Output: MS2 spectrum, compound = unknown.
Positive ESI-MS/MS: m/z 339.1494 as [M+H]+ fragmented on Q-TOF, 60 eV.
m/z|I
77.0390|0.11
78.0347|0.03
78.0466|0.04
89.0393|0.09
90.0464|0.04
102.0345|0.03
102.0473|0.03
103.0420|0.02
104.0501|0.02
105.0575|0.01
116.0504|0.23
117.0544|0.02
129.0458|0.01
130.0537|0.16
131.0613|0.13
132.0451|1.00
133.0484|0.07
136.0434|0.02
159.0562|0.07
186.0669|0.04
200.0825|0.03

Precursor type [M+H]+; M(neutral) = 339.1494 - 1.0073 = 338.1421 Da.
52 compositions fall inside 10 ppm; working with C15H22N4O3S (+2.5 ppm; RDBE 7).
Identify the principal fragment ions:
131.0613 C8H7N2+, loss of C7H16N2O3S
130.0537 C8H6N2+, loss of C7H17N2O3S
116.0504 C8H6N+, loss of C7H17N3O3S
89.0393 C7H5+, loss of C8H18N4O3S
77.0390 C6H5+, loss of C9H18N4O3S; phenyl
These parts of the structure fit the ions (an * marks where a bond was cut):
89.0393 *Cc1ccc(*)cc1
77.0390 *c1ccc(*)cc1
Which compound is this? N-[1-(3-{4-[(dimethylamino)methyl]phenyl}-1,2,4-oxadiazol-5-yl)ethyl]ethane-1-sulfonamide, C15H22N4O3S, SMILES CCS(=O)(=O)NC(C)c1nc(-c2ccc(CN(C)C)cc2)no1.
